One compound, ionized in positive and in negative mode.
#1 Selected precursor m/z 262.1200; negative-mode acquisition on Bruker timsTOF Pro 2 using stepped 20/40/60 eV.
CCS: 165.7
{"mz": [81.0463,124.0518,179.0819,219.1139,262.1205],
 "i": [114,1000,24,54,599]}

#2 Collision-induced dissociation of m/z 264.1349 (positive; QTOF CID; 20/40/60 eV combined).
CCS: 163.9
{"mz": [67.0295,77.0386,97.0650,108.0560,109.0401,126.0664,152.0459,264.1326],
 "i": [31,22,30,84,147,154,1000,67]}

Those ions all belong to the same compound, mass 263.1273 from 262.1200 as [M-H]-; 263.1276 from 264.1349 as [M+H]+.
Formula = C13H17N3O3
Fragments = from the [M+H]+ precursor, 152.0459 C6H6N3O2+, 126.0664 C5H8N3O+, 109.0401 C5H5N2O+, 108.0560 C5H6N3+, 67.0295 C3H3N2+
Smiles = C1COC(C2CC2)C1C(=O)Nc1cc(C)[nH]c(=O)n1
Name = rac-(2R,3S)-2-cyclopropyl-N-(6-methyl-2-oxo-1,2-dihydropyrimidin-4-yl)oxolane-3-carboxamide
